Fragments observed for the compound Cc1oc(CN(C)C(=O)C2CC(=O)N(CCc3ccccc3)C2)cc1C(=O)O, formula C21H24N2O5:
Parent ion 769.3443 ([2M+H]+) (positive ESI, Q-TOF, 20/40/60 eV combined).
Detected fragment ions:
{"mz_values": [769.3448,385.1773,367.1665,336.1237,324.1232,259.1455,254.1182,247.1452,225.0919,139.0396,134.0969,105.0708],
 "intensity_values": [3,100,36,4,2,3,7,25,13,22,8,3],
 "ann": ["","C21H25N2O5+","C21H23N2O4+","C20H18NO4+","C19H18NO4+","C15H19N2O2+","","C14H19N2O2+","","C7H7O3+","C9H12N+","C8H9+"]}
Ion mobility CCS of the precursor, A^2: 264.3
